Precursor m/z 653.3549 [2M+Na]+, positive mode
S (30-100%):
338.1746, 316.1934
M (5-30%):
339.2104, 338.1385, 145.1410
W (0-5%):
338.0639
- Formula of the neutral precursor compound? C19H25NO3
- Which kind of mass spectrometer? Bruker timsTOF Pro 2
- Collision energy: 40 eV
- Collision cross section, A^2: 250.4
